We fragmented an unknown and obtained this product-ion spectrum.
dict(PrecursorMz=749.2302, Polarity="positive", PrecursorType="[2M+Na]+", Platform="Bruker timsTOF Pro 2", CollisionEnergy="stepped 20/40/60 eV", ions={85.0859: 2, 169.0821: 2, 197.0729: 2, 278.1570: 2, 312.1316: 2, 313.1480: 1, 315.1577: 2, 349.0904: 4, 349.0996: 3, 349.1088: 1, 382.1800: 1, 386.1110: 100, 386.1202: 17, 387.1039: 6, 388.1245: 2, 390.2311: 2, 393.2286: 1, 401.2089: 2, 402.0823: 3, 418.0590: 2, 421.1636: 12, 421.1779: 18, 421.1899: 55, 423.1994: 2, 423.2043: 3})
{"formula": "C20H17N3O4", "smiles": "O=C(Nc1cccc2[nH]ccc12)C1CC(=O)N(c2ccc3c(c2)OCO3)C1"}
